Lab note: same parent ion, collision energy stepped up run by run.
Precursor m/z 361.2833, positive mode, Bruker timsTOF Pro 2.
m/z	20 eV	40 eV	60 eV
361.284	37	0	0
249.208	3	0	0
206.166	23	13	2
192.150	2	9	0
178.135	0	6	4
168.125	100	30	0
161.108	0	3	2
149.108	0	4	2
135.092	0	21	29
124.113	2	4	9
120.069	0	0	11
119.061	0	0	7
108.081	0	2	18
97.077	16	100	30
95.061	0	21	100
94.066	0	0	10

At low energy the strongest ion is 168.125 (C7H14N5+), but at high energy 95.061 (C5H7N2+) outgrows it.
1. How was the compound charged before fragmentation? [M+H]+
2. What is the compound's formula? C18H32N8
3. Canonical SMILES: CCCn1nnnc1CN(C)CC1CCCN(CC)C1c1cnn(C)c1
